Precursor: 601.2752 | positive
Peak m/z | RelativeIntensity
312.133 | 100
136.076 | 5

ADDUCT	[2M+Na]+
FORMULA	C15H19N3O3
FRAGMENTS	136.076 C8H10NO+
RDBE	8
SMILES	CCCC(=O)NC(c1noc(C)n1)c1ccccc1OC
NAME	N-[(2-methoxyphenyl)(5-methyl-1,2,4-oxadiazol-3-yl)methyl]butanamide
INSTRUMENT	Bruker timsTOF Pro 2
COLLISION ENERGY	stepped 20/40/60 eV
CCS	246.8
